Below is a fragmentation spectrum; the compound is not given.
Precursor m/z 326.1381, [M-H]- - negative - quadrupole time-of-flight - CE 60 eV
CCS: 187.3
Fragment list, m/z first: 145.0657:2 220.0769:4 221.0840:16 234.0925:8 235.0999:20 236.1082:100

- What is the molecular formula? C19H21NO4
- What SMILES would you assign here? n1cc(-c2c(C)cc(OC)cc2C)cc(C2OCCC2C(=O)O)c1
